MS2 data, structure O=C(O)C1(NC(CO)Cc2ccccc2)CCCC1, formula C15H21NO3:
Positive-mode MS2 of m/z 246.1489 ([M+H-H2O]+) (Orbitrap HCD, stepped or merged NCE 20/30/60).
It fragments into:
INTENSE: 91.054 / 218.153 / 246.148
MODERATE: 67.054 / 84.080 / 95.049 / 117.069
FAINT: 65.038 / 105.069 / 115.054
